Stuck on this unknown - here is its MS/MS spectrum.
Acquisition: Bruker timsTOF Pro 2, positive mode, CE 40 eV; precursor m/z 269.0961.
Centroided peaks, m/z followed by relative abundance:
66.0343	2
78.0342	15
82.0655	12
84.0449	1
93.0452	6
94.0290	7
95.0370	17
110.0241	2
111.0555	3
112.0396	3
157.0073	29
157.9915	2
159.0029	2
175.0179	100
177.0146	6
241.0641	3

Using [M+H]+, the arithmetic 269.0961 - 1.0073 gives 268.0888 Da for M.
Note: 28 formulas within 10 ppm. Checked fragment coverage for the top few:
C12H14ClFN4 -1.0 ppm, 77%
C10H10F2N6O +1.5 ppm, 82%
C9H17FN2O4S -1.8 ppm, 66%
C12H16N2O3S +2.5 ppm, 97%
C7H17ClN6OS +5.7 ppm, 84%
The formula C12H16N2O3S best accounts for the observed fragments, at +2.5 ppm and RDBE 6.
Reading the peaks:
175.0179 C5H7N2O3S+, loss of C7H10
157.0073 C5H5N2O2S+, loss of C7H12O
95.0370 C5H5NO+, loss of C7H12NO2S
94.0290 C5H4NO+, loss of C7H13NO2S
82.0655 C5H8N+, loss of C7H9NO3S
78.0342 C5H4N+, loss of C7H13NO3S
Substructures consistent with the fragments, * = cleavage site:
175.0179 *NS(=O)(=O)c1ccc(O*)nc1
157.0073 *NS(=O)(=O)c1ccc(*)nc1
95.0370 *Oc1ccc(*)cn1
94.0290 *Oc1ccc(*)cn1
Identified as CCOc1ccc(S(=O)(=O)NC2CC=CC2)cn1 (molecular formula C12H16N2O3S).
